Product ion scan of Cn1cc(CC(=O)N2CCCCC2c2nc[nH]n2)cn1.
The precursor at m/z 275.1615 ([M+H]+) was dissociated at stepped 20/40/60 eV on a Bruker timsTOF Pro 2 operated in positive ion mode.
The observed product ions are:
153.115  100 "C7H13N4+"
84.081  57 "C5H10N+"
95.061  38 "C5H7N2+"
275.162  17 "C13H19N6O+"
70.041  7 "C2H4N3+"
136.088  4 "C7H10N3+"
206.130  4 "C11H16N3O+"
123.057  3 "C6H7N2O+"
